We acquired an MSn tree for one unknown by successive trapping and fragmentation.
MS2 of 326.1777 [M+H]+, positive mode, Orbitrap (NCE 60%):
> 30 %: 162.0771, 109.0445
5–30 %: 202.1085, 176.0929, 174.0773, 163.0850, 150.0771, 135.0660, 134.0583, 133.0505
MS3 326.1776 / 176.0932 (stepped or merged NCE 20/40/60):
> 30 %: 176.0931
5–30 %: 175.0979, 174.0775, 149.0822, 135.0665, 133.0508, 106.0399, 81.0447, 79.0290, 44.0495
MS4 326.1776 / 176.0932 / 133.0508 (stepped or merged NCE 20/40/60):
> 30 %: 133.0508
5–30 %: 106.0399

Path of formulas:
C18H21FN5+, minus C10H11F gives C8H10N5+, minus C2H5N gives C6H5N4+
FORMULA: C18H20FN5
SMILES: Cn1cnc2c(N3CCC(Cc4ccc(F)cc4)CC3)ncnc21
